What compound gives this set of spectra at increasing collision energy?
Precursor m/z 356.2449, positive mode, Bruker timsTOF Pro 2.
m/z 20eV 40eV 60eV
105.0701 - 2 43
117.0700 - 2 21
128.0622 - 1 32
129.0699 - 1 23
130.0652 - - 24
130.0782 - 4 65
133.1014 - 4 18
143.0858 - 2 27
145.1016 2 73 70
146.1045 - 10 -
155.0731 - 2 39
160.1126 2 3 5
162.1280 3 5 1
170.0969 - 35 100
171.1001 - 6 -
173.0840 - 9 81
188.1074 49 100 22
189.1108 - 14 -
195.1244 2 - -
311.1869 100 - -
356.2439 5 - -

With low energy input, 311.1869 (C18H23N4O+) is the prominent product ion; with high energy input, 170.0969 (C12H12N+) is.
ADDUCT	[M+H]+
FRAGMENTS	311.1869 C18H23N4O+, 188.1074 C12H14NO+, 173.0840 C9H9N4+, 170.0969 C12H12N+, 155.0731 C11H9N+, 145.1016 C11H13+, 143.0858 C11H11+, 133.1014 C10H13+
FORMULA	C20H29N5O
SMILES	Cc1cc(C)c2c(c1)CN(C(=O)NCC(c1cnn(C)c1)N(C)C)CC2
